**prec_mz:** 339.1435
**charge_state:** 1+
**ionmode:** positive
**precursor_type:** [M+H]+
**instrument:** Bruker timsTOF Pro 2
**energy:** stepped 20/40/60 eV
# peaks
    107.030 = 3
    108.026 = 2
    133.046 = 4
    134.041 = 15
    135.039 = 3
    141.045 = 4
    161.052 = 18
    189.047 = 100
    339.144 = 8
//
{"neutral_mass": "338.1354", "precursor_ion": "C16H18F3N4O+", "fragments": "189.047 C10H6FN2O+, 161.052 C6H7F2N2O+, 141.045 C6H6FN2O+, 134.041 C5H6F2NO+, 107.030 C7H4F+", "formula": "C16H17F3N4O", "rdbe": "9", "groups": "amide, tertiary amine, benzene ring, piperazine, pyrazole, aryl fluoride", "smiles": "O=C(c1ccc(-n2cccn2)c(F)c1)N1CCN(CC(F)F)CC1"}
